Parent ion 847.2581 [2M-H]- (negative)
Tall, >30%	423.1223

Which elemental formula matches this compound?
C20H20N6O3S
Instrument:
Bruker timsTOF Pro 2
Collision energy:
40 eV
Collision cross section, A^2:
273.1
